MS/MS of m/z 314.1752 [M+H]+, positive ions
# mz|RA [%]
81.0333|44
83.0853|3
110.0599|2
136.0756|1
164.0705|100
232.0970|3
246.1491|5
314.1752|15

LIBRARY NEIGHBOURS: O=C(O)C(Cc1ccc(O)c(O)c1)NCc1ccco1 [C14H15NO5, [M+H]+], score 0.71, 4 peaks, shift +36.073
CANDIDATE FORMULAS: C10H25FN5O3P (+0.1 ppm), C19H23NO3 (+0.4 ppm), C11H27N3O5S (+2.5 ppm), C16H24FNO4 (-3.2 ppm), C13H24N5O2P (+3.7 ppm); 14 CHNOPSFCl formulas within 5 ppm
FORMULA: C19H23NO3
GROUPS: amide, benzene ring, furan
SMILES: O=C(COc1ccc(C2CCCCC2)cc1)NCc1ccco1
INSTRUMENT: Orbitrap ID-X
COLLISION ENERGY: 15% (normalized)
